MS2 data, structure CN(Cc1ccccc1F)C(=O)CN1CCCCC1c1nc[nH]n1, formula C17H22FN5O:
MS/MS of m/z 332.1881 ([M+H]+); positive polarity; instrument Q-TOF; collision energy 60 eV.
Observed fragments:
136.088 : 100
96.081 : 66 (C6H10N+)
122.072 : 60 (C6H8N3+)
165.114 : 57
109.045 : 25 (C7H6F+)
108.057 : 21
134.072 : 13 (C7H8N3+)
92.050 : 12 (C6H6N+)
CCS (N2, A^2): 176.4
